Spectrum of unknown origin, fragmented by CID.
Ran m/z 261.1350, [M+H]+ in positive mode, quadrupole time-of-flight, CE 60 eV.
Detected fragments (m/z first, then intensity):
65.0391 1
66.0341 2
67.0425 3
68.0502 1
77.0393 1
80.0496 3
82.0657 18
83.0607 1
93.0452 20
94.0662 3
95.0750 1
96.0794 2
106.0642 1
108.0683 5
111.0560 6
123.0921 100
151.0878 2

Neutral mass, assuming [M+H]+: 261.1350 - 1.0073 = 260.1277 Da.
11 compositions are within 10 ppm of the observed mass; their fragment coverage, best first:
C13H16N4O2 +1.5 ppm, 100%
C10H17FN4O3 -2.9 ppm, 100%
C8H17ClN8 +4.8 ppm, 100%
C11H21N2O3P -4.8 ppm, 100%
Fragment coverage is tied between C13H16N4O2 and C8H17ClN8; the assignment is C13H16N4O2 (+1.5 ppm, RDBE 8).
Formulas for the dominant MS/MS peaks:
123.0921 C7H11N2+, loss of C6H6N2O2
111.0560 C5H7N2O+, loss of C8H10N2O
108.0683 C6H8N2+, loss of C7H9N2O2
93.0452 C5H5N2+, loss of C8H12N2O2
67.0425 C4H5N+, loss of C9H12N3O2
So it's C(C(=O)Nc1cccnc1O)c1c(C)nn(C)c1C, which fits C13H16N4O2.
